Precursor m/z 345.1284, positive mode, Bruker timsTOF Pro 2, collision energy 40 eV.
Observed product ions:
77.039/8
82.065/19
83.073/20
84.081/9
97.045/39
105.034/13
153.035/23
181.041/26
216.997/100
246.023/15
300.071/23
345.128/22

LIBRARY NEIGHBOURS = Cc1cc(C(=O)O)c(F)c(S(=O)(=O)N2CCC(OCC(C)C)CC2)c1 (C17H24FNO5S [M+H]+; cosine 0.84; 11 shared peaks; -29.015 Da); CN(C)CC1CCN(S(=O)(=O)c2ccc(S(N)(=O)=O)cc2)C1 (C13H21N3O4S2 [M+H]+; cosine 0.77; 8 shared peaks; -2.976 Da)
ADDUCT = [M+H]+
FORMULA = C15H21FN2O4S
PRECURSOR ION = C15H22FN2O4S+
DIAGNOSTIC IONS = 77.039 = phenyl
RDBE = 6
SMILES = Cc1cc(C(=O)O)c(F)c(S(=O)(=O)N2CCC(CN(C)C)C2)c1
